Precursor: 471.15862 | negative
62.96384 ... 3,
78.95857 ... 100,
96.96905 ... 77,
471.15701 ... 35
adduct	[M-H]-
formula	C22H30FO8P
diagnostic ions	96.96905 = dihydrogen phosphate, 78.95857 = metaphosphate
class	Lipids and lipid-like molecules > Steroids and steroid derivatives > Pregnane steroids
smiles	CC1CC2C3CCC4=CC(=O)C=CC4(C)C3(F)C(O)CC2(C)C1(O)C(=O)COP(=O)(O)O
instrument	Orbitrap ID-X, MSn scans merged into one pseudo-MS2
collision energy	NCE 20/40/45/60 merged
